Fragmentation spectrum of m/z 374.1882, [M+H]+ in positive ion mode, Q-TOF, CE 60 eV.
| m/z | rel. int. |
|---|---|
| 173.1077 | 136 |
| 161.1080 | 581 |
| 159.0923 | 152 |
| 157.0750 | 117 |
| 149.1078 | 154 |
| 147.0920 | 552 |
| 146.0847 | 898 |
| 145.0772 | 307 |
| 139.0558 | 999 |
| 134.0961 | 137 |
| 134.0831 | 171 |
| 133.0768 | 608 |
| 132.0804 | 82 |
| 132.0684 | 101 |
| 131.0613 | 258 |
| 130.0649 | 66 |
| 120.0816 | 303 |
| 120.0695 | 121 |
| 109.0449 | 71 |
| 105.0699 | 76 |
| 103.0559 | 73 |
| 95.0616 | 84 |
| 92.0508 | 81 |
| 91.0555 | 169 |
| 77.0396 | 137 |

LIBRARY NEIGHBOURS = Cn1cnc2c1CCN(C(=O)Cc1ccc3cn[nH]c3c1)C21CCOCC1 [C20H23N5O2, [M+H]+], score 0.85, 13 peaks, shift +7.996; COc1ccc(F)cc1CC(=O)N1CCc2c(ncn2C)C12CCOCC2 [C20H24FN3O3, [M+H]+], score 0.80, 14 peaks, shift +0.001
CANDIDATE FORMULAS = C20H24FN3O3 (+2.0 ppm), C17H31ClF3NS (-2.3 ppm), C14H33Cl2N5S (-6.6 ppm), C11H28ClN7O5 (-8.4 ppm); 68 CHNOPSFCl formulas within 10 ppm
FORMULA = C20H24FN3O3
GROUPS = amide, methoxy, benzene ring, imidazole, aryl fluoride
SMILES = COc1ccc(CC(=O)N2CCc3c(ncn3C)C23CCOCC3)c(F)c1
